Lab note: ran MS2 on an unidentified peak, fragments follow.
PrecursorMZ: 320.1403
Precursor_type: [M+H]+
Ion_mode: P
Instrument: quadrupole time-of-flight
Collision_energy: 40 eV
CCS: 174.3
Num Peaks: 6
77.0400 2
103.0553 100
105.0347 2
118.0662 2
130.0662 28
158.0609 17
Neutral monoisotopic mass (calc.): 319.1321
Write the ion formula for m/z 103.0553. C8H7+
Molecular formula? C19H17N3O2
What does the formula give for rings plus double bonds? 13
Please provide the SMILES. NC(=O)C1Cc2ccccc2N1Cc1coc(-c2ccccc2)n1
